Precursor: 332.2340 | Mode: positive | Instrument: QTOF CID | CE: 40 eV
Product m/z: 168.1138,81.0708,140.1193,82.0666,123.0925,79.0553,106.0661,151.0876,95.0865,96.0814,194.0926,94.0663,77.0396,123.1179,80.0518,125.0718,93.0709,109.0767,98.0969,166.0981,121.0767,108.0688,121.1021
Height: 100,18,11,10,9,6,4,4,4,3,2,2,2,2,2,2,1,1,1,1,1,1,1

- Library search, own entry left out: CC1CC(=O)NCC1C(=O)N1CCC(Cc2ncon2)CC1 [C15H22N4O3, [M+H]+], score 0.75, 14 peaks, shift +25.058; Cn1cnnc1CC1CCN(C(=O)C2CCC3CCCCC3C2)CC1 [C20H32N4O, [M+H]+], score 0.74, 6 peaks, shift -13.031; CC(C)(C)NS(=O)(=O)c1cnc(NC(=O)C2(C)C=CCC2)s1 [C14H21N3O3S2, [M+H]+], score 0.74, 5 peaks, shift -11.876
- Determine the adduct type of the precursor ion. [M+H]+
- Neutral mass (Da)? 331.2260
- Write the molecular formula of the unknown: C19H29N3O2
- What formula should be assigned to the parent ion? C19H30N3O2+
- Connectivity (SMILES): O=C(CC(C1CCC1)C1CCC1)N1CCC(Cc2ncon2)CC1
